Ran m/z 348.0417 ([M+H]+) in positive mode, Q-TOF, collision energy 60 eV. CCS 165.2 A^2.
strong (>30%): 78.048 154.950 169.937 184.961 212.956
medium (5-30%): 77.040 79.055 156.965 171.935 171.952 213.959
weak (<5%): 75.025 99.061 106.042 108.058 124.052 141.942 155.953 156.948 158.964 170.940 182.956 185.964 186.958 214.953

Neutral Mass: 347.0332
Fragments: 212.956 C8H6BrO2+; 99.061 C6H8F+
Formula: C14H16BrF2NO2
Groups: amide; methoxy; benzene ring; aryl bromide
Smiles: COc1ccc(Br)c(C(=O)NCC2CCCC2(F)F)c1
